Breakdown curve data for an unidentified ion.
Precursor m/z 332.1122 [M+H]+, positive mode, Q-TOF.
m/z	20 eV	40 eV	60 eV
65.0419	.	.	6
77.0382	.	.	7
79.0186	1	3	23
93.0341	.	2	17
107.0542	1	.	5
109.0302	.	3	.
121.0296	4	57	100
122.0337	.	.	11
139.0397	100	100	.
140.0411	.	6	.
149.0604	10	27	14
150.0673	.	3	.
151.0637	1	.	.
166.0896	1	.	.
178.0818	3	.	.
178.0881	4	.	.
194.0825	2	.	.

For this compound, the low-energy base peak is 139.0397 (C7H7O3+) and the high-energy base peak is 121.0296 (C7H5O2+).
Formula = C17H17NO6
Smiles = Cc1oc(CNC(=O)C2Oc3ccccc3OC2C)cc1C(=O)O
Name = 2-methyl-5-{[(3-methyl-2,3-dihydro-1,4-benzodioxin-2-yl)formamido]methyl}furan-3-carboxylic acid
